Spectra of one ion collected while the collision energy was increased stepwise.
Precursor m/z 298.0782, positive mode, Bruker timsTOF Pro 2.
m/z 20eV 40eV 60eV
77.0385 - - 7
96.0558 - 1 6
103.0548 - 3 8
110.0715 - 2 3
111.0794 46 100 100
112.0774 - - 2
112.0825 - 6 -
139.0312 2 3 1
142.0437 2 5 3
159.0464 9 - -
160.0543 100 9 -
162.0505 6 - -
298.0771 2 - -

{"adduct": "[M+H]+", "fragments": "160.0543 C5H10N3OS+", "formula": "C13H16ClN3OS", "smiles": "Cc1nnc(CS(=O)C(C)c2ccccc2Cl)n1C", "name": "3-{[1-(2-chlorophenyl)ethanesulfinyl]methyl}-4,5-dimethyl-4H-1,2,4-triazole"}
